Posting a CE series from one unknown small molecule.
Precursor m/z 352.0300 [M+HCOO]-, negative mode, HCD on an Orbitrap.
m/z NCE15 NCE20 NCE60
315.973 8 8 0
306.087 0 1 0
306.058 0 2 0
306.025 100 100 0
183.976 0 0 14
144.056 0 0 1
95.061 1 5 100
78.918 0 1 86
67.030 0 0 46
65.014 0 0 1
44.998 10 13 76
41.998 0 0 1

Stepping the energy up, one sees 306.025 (C13H13BrN3O-) lose its lead to 95.061 (C5H7N2-).
1. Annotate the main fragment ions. 306.025 C13H13BrN3O-; 95.061 C5H7N2-; 78.918 Br-; 67.030 C3H3N2-
2. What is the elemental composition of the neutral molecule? C13H14BrN3O
3. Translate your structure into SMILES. CCn1cc(C(=O)Nc2ccc(Br)c(C)c2)cn1
